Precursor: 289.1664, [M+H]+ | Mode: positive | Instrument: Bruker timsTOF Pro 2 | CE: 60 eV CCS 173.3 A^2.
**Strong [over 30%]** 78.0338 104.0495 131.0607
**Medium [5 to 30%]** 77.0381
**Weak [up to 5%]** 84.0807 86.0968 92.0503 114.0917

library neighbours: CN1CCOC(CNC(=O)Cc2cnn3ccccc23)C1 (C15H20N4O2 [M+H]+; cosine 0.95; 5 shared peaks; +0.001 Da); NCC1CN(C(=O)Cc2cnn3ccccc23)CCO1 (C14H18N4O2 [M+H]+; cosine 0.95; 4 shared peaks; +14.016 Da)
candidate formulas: C15H20N4O2 (+1.7 ppm), C14H25ClN2O2 (-4.6 ppm), C10H21ClN8 (+4.7 ppm), C9H22F2N4O4 (-6.2 ppm), C14H24O6 (+6.4 ppm); 15 CHNOPSFCl formulas within 10 ppm
formula: C15H20N4O2
precursor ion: C15H21N4O2+
fragments: 131.0607 C8H7N2+; 114.0917 C6H12NO+; 78.0338 C5H4N+
smiles: CCN1CCOC(C(=O)NCc2cnn3ccccc23)C1
